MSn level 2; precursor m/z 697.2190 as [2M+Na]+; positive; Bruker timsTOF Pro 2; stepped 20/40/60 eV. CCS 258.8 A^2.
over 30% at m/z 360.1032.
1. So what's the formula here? C20H19NO2S
2. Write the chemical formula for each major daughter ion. 360.1032 C20H19NNaO2S+
3. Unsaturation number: 12
4. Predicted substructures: amide; phenol; thioether; benzene ring
5. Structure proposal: c1(SC)ccc(CN(C)C(=O)c2cc3ccccc3cc2O)cc1
